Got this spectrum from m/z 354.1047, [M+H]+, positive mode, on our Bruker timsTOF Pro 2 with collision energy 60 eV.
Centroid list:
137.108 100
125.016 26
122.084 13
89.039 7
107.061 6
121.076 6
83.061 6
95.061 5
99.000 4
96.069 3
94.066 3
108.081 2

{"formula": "C16H20ClN3O2S", "name": "2-[1-(2-chloro-6-methylbenzenesulfonyl)-3,3-dimethylazetidin-2-yl]-1-methyl-1H-imidazole", "smiles": "Cc1cccc(Cl)c1S(=O)(=O)N1CC(C)(C)C1c1nccn1C"}
